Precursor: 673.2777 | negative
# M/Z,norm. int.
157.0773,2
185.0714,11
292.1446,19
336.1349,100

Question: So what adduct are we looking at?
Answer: [2M-H]-
Question: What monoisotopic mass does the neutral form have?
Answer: 337.1426
Question: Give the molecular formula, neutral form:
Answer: C19H19N3O3
Question: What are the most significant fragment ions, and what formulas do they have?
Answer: 336.1349 C19H18N3O3-, 292.1446 C18H18N3O-, 185.0714 C11H9N2O-
Question: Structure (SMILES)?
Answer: Cc1cccc2[nH]c(CCC(=O)NCc3cccc(C(=O)O)c3)nc12
Question: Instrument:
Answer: Bruker timsTOF Pro 2
Question: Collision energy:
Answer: 20/40/60 eV combined
Question: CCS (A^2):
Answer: 251.5
